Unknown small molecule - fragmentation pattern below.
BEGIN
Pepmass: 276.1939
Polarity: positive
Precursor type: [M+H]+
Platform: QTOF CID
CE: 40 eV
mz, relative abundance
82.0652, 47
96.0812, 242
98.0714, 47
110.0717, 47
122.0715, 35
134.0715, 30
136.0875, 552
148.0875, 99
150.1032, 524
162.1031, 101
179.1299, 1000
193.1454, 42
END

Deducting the [M+H]+ adduct from the precursor gives 276.1939 - 1.0073 = 275.1866 Da.
Only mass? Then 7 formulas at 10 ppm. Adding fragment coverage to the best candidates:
C10H22FN7O -1.3 ppm, 14%
C13H21N7 +2.8 ppm, 100%
C12H26ClN5 -3.8 ppm, 12%
C12H25N3O4 +7.7 ppm, 12%
C10H25N7S -9.4 ppm, 14%
Consensus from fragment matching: C13H21N7 (+2.8 ppm error, RDBE 7).
Interpreting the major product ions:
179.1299 C9H15N4+, loss of C4H7N3
162.1031 C9H12N3+, loss of C4H10N4
150.1032 C8H12N3+, loss of C5H10N4
148.0875 C8H10N3+, loss of C5H12N4
136.0875 C7H10N3+, loss of C6H12N4
110.0717 C5H8N3+, loss of C8H14N4
98.0714 C4H8N3+, loss of C9H14N4
96.0812 C6H10N+, loss of C7H12N6
82.0652 C5H8N+, loss of C8H14N6
For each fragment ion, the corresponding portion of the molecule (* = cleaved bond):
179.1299 *CN1CCCCC1c1n[nH]c(C)n1
150.1032 *CCCCC(*)c1n[nH]c(C)n1
148.0875 *CCCCC(*)c1n[nH]c(C)n1
136.0875 *CCCC(*)c1n[nH]c(C)n1
The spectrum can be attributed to 1-[(1-ethyl-1H-1,2,4-triazol-5-yl)methyl]-2-(5-methyl-1H-1,2,4-triazol-3-yl)piperidine, C13H21N7, C1CCCC(c2n[nH]c(C)n2)N1Cc1ncnn1CC.
